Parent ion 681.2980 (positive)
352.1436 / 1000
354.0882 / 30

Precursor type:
[2M+Na]+
Which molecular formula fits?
C18H20FN3O2
Interpreted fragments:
352.1436 C18H20FN3NaO2+
Which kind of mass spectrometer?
Bruker timsTOF Pro 2
Energy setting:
stepped 20/40/60 eV
Collision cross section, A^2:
253.7
